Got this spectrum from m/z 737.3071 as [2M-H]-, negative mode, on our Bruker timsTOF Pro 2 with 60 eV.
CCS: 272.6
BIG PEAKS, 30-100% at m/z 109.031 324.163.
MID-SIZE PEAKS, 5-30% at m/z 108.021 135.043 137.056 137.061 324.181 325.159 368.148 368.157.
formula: C21H23NO5
smiles: O=C(O)c1ccc(C(=O)N2CCC(Oc3ccccc3OCC)CC2)cc1
